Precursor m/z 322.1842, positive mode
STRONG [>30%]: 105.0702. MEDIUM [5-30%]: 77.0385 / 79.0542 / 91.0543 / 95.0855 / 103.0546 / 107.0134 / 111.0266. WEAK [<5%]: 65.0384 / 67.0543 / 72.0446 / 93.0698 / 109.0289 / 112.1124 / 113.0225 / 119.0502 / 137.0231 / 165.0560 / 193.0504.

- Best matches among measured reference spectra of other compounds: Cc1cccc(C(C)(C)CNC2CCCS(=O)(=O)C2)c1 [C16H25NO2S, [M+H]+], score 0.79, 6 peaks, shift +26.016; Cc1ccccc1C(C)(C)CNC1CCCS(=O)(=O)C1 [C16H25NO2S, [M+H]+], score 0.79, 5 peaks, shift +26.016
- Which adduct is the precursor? [M+H]+
- Formulas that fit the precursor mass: C18H27NO2S (+2.1 ppm), C13H28ClN5S (+4.8 ppm), C14H27NO7 (-5.7 ppm), C16H26F3NS (+9.7 ppm), C15H23N5O3 (-9.9 ppm); 20 CHNOPSFCl formulas within 10 ppm
- Formula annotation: C18H27NO2S
- Assign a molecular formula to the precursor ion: C18H28NO2S+
- Identify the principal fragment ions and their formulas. 105.0702 C8H9+, 103.0546 C8H7+, 95.0855 C7H11+, 91.0543 C7H7+, 79.0542 C6H7+, 77.0385 C6H5+, 72.0446 C3H6NO+, 67.0543 C5H7+
- What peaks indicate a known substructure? 77.0385 = phenyl
- Moieties: amide, benzene ring
- Predicted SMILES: Cc1ccccc1C1(CNC(=O)CCS(C)=O)CCCCC1
- Which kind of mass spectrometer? Bruker timsTOF Pro 2
- Which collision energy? 60 eV
- Collision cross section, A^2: 177.1
